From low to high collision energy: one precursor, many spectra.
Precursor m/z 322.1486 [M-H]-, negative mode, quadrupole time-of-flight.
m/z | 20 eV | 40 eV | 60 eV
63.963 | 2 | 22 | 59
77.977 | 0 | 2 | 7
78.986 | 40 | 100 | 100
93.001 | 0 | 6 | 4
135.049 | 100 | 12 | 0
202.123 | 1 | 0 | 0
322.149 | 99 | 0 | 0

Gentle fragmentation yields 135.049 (C5H11O2S-) as the main ion, while stronger fragmentation makes 78.986 (CH3O2S-) the main ion.
formula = C17H25NO3S
smiles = CC(C)CS(=O)(=O)CC(=O)NC1CCCCc2ccccc21
